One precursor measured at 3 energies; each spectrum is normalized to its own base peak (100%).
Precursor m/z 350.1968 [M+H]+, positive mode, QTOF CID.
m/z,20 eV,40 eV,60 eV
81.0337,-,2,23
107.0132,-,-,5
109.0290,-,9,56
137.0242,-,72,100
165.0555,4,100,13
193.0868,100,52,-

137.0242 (C7H5O3+) becomes the base peak at high energy, while 193.0868 (C11H13O3+) holds that role at low energy.
Question: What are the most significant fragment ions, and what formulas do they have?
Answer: 193.0868 C11H13O3+; 165.0555 C9H9O3+; 137.0242 C7H5O3+; 109.0290 C6H5O2+; 81.0337 C5H5O+
Question: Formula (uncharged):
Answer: C19H27NO5
Question: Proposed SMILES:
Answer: CCOc1ccc(C(=O)OCC(=O)N2CCCCCC2)cc1OCC
Question: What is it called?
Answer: 2-(azepan-1-yl)-2-oxoethyl 3,4-diethoxybenzoate
